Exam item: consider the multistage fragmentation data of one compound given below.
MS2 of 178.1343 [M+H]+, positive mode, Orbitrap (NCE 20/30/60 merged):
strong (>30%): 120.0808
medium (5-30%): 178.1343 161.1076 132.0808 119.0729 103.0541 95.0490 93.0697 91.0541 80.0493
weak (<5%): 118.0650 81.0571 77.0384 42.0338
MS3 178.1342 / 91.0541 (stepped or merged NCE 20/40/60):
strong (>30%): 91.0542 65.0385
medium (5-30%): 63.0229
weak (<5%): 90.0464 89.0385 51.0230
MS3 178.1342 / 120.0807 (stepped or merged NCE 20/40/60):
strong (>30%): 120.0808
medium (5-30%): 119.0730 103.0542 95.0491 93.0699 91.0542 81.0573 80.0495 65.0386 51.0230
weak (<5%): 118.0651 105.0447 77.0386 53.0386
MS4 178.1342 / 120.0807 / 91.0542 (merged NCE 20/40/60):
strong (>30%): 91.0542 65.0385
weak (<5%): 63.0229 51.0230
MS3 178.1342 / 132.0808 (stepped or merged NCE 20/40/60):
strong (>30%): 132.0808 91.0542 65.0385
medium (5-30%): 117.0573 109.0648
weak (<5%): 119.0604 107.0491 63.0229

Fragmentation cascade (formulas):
C10H16N3+, minus C3H9N3 gives C7H7+
C10H16N3+, minus C2H6N2 gives C8H10N+, minus CH3N gives C7H7+
C10H16N3+, minus CH6N2 gives C9H10N+
Q: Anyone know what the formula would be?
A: C10H15N3
Q: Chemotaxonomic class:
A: Phenylmethylamines
Q: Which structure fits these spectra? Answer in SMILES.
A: CC(N)=NCc1cccc(CN)c1
